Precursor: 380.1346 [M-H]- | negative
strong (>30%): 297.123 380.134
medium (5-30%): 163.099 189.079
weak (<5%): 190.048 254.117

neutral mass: 381.1413
formula: C17H18F3N5O2
fragments: 297.123 C15H16F3N2O-, 189.079 C9H9N4O-, 163.099 C8H11N4-
rdbe: 10
groups: amide, benzene ring, trifluoromethyl
name: 4,5,7-trimethyl-N-[4-(2,2,2-trifluoroethoxy)phenyl]-4H,7H-[1,2,4]triazolo[1,5-a]pyrimidine-6-carboxamide
smiles: CC1=C(C(=O)Nc2ccc(OCC(F)(F)F)cc2)C(C)n2ncnc2N1C
instrument: Bruker timsTOF Pro 2
collision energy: 20 eV
ccs: 192.2
